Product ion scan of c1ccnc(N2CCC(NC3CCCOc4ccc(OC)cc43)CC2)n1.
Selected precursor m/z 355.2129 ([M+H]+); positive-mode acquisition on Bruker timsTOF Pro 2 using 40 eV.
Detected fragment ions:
91.055 0.06
107.050 0.06
108.056 0.04
117.071 0.06
121.066 0.64
123.045 0.04
135.045 0.05
137.060 0.04
145.066 0.05
146.073 0.05
149.060 0.50
149.097 0.22
159.081 0.04
162.068 0.09
162.103 0.11
177.092 1.00
